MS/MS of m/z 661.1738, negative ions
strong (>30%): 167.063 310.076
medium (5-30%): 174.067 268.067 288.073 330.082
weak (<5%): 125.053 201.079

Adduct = [2M-H]-
Formula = C15H14FN5OS
Precursor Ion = C30H27F2N10O2S2-
Fragments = 310.076 C15H12N5OS-; 288.073 C13H11FN5S-; 167.063 C8H8FN2O-
Smiles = CC(=O)Nc1ccc(F)c(NCc2nc(-c3cccs3)n[nH]2)c1
Instrument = Bruker timsTOF Pro 2
Collision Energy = 60 eV
Ccs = 238.3
